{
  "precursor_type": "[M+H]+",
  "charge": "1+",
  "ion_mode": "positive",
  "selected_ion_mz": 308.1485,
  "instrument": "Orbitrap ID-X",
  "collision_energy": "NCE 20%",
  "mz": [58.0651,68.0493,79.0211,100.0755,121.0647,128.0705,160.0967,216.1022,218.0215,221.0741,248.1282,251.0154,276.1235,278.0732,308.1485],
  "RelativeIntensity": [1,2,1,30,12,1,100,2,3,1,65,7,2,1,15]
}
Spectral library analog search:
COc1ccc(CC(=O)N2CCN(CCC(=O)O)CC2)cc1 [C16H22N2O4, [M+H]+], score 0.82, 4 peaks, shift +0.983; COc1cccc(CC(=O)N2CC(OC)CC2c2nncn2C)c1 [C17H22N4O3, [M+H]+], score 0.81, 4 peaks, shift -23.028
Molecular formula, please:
C16H21NO5
2D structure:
COC(=O)C1CC(OC)CN1C(=O)Cc1cccc(OC)c1
